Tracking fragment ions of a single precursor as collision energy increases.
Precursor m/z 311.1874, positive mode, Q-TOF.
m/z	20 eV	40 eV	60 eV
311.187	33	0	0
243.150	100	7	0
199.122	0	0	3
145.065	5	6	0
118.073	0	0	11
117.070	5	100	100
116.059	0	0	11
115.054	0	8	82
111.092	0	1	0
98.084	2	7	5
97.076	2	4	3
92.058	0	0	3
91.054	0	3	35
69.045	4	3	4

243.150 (C15H19N2O+) rules the low-energy spectrum, and 117.070 (C9H9+) rules the high-energy one.
Adduct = [M+H]+
Formula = C18H22N4O
Smiles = CN1CCN(C(=O)C2(c3ccccc3)CC2)CC1c1ncc[nH]1
